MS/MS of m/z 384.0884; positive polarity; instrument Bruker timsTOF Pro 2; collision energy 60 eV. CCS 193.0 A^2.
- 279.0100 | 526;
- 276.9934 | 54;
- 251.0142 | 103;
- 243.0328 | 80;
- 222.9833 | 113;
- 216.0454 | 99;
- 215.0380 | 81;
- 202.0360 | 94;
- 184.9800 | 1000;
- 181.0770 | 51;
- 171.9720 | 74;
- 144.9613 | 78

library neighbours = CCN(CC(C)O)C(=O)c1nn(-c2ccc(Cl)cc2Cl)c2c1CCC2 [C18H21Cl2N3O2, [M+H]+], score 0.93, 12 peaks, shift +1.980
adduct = [M+H]+
candidate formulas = C17H19Cl2N3O3 (+2.0 ppm), C12H19ClFN5O4S (-5.0 ppm), C13H20ClF5NO2P (-7.6 ppm); 158 CHNOPSFCl formulas within 10 ppm
formula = C17H19Cl2N3O3
fragments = 279.0100 C13H9Cl2N2O+, 251.0142 C12H9Cl2N2+, 222.9833 C10H5Cl2N2+
name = 1-(2,4-dichlorophenyl)-N-[(2S)-2-hydroxy-3-methoxypropyl]-1H,4H,5H,6H-cyclopenta[c]pyrazole-3-carboxamide
smiles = COCC(O)CNC(=O)c1nn(-c2ccc(Cl)cc2Cl)c2c1CCC2
